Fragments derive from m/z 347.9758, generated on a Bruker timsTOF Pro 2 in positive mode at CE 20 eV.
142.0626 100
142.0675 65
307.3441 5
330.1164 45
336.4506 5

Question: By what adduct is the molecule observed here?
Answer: [M+H]+
Question: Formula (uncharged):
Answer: C12H10ClNO5S2
Question: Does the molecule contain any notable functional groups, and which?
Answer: carboxylic acid; methoxy; aniline nitrogen; sulfonamide; benzene ring; thiophene; aryl chloride
Question: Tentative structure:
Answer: COc1ccc(Cl)c(C(=O)O)c1NS(=O)(=O)c1ccsc1
Question: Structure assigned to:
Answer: 6-chloro-3-methoxy-2-(thiophene-3-sulfonamido)benzoic acid
